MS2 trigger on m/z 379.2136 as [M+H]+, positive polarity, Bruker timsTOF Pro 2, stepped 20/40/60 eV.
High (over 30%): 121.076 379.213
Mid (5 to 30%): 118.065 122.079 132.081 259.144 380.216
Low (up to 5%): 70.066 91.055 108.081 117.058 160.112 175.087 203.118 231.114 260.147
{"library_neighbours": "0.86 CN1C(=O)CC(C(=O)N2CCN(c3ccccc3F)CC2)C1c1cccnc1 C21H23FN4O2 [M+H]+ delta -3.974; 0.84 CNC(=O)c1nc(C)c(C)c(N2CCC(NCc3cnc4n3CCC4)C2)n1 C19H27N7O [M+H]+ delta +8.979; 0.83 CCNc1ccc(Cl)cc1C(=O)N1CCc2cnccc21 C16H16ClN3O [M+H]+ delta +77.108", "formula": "C22H26N4O2", "smiles": "CN1C(=O)CC(C(=O)N2CCC(N(C)c3ccccc3)C2)C1c1cccnc1"}
